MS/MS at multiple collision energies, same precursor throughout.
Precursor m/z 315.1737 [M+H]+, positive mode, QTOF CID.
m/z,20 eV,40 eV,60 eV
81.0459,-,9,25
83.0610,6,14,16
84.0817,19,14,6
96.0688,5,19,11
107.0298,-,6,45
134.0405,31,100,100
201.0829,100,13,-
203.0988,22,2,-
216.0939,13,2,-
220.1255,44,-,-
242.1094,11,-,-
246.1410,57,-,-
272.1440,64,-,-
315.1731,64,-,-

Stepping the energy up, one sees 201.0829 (C12H10FN2+) lose its lead to 134.0405 (C8H5FN+).
1. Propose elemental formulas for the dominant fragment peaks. 272.1440 C15H17FN4+, 246.1410 C14H17FN3+, 220.1255 C12H15FN3+, 216.0939 C12H11FN3+, 203.0988 C12H12FN2+, 201.0829 C12H10FN2+, 134.0405 C8H5FN+, 107.0298 C7H4F+
2. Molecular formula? C16H19FN6
3. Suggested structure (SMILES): CN(C)C1CN(Cc2cccc(C#N)c2F)CC1n1ccnn1
